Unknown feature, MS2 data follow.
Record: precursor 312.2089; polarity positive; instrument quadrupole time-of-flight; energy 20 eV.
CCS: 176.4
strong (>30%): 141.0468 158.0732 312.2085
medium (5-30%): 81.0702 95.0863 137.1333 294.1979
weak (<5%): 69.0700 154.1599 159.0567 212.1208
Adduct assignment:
[M+H]+
Determine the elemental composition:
C16H26FN3O2
Structure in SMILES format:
CC(C)C(NC(=O)c1cnn(CCF)c1)C1(CO)CCCC1
